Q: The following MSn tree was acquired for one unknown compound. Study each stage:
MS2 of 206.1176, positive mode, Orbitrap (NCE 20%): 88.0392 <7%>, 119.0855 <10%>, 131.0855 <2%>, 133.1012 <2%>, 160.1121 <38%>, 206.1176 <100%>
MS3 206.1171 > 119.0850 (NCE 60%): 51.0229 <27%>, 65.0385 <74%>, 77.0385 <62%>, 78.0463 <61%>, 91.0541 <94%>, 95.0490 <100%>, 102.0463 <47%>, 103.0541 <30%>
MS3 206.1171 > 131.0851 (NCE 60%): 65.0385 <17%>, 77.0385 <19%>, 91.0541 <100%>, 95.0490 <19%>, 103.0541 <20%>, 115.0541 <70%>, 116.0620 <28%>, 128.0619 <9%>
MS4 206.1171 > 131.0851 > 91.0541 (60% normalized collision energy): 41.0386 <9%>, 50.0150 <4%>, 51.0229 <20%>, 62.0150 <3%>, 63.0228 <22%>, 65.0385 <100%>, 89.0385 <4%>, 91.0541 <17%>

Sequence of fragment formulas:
C12H16NO2+ -(C3H5NO2)-> C9H11+
C12H16NO2+ -(C2H5NO2)-> C10H11+ -(C3H4)-> C7H7+
- Which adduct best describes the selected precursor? [M+H]+
- Elemental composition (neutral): C12H15NO2
- SMILES: Cc1cccc2c1CCN(CC(=O)O)C2
- State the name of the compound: 2-(5-methyl-1,2,3,4-tetrahydroisoquinolin-2-yl)acetic acid
